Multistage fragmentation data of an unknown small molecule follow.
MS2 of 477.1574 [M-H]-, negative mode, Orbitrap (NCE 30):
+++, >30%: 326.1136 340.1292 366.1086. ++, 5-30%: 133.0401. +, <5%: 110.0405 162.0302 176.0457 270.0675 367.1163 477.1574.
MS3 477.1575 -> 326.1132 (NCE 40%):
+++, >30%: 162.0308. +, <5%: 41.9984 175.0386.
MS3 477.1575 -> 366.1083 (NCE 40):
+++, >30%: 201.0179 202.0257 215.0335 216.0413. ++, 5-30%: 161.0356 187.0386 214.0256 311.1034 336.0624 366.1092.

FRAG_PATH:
C25H22FN4O5- -(C8H6FNO)-> C17H16N3O4-
C25H22FN4O5- -(C6H6FN)-> C19H16N3O5-
{"formula": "C25H23FN4O5", "smiles": "COc1ccc(CCn2c(=O)c3ncccc3n(CC(=O)Nc3ccc(F)cc3)c2=O)cc1OC"}
